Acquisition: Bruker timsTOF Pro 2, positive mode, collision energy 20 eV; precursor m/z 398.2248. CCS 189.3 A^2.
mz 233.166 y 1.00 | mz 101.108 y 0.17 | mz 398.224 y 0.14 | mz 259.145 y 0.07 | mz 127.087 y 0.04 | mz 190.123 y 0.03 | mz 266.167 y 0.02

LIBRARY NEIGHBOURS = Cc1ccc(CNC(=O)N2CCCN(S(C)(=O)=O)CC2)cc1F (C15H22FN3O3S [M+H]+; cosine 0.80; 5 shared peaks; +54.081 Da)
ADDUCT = [M+H]+
FORMULA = C23H28FN3O2
PRECURSOR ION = C23H29FN3O2+
FRAGMENTS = 259.145 C15H19N2O2+, 127.087 C6H11N2O+, 101.108 C5H13N2+
SMILES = O=C(CCc1ccccc1)N1CCCN(C(=O)NCCc2ccc(F)cc2)CC1
